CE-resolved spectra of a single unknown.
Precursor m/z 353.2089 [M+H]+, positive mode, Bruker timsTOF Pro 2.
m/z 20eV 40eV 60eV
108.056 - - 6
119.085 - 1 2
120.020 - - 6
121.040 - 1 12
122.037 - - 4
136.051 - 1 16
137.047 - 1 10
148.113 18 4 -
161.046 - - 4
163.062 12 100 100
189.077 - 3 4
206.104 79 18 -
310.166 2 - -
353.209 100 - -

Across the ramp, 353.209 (C19H25N6O+) is the base peak at the low end and 163.062 (C7H7N4O+) at the high end.
Formula: C19H24N6O
Smiles: C(=O)(Nc1cnc(N2CCNCC2)nc1)N1CCc2cccc(C)c2C1
